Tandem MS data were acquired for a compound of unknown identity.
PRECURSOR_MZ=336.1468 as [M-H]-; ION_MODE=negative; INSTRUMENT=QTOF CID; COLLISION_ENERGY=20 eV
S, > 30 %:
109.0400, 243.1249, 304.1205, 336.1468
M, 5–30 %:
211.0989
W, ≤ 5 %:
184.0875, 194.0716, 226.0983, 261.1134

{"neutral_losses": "CH4O (methanol) to 304.1205", "formula": "C18H19N5O2", "name": "3-{2-[(2S,4R)-4-methoxy-1-(1H-pyrrole-2-carbonyl)pyrrolidin-2-yl]-1H-imidazol-4-yl}pyridine", "smiles": "c1(-c2cccnc2)c[nH]c(C2CC(OC)CN2C(=O)c2ccc[nH]2)n1"}
